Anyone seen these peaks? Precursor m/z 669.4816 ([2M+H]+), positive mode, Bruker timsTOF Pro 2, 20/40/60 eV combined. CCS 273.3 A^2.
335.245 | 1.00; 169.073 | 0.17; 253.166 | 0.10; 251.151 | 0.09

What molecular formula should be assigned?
C18H30N4O2
Fragment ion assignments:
335.245 C18H31N4O2+; 253.166 C12H21N4O2+; 251.151 C12H19N4O2+; 169.073 C6H9N4O2+
Calc. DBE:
6
Top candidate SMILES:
CC(NC(=O)c1cnn(CC(=O)NC2CCCCC2)c1)C(C)(C)C
